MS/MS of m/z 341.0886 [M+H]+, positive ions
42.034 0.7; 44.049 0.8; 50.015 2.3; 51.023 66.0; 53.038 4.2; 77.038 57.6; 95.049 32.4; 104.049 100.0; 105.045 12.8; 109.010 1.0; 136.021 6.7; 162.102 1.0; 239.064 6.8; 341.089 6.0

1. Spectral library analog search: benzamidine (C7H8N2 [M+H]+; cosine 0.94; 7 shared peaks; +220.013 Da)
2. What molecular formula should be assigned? C17H16N4S2
3. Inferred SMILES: CN(C)N=C1SC(=Nc2ccccc2)C(=Nc2ccccc2)S1
4. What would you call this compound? 4,5-bis(phenylimino)-1,3-dithiolan-2-one dimethylhydrazone
5. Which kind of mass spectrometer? Orbitrap ID-X, MSn scans merged into one pseudo-MS2
6. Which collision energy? NCE 15/20/40/60 merged
